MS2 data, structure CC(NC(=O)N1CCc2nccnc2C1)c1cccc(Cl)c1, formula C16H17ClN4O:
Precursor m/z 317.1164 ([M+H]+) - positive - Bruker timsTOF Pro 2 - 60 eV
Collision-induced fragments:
large, above 30% of base peak: [119.061 [C7H7N2+], 103.055 [C8H7+], 77.040 [C6H5+]]
medium, 5-30%: [162.067 [C8H8N3O+], 139.031 [C8H8Cl+], 134.072 [C7H8N3+], 107.061 [C6H7N2+], 102.047 [C8H6+], 93.045 [C5H5N2+], 92.050 [C6H6N+]]
small, below 5%: [133.064 [C9H9O+], 80.051]
